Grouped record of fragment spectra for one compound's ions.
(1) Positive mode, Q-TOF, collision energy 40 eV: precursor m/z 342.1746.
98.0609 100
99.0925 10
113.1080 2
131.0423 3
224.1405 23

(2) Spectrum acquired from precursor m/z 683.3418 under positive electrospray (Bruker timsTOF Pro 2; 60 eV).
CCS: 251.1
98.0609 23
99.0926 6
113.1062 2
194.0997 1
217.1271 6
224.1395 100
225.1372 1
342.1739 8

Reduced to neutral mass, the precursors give 341.1673 from 342.1746 as [M+H]+; 341.1673 from 683.3418 as [2M+H]+.
{"formula": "C15H21F2N5O2", "fragments": "from the [M+H]+ precursor, 224.1405 C11H18N3O2+; 99.0925 C5H11N2+; 98.0609 C5H8NO+", "smiles": "CN1C(=O)CCC1C(=O)N1CCN(Cc2nccn2C(F)F)CC1"}
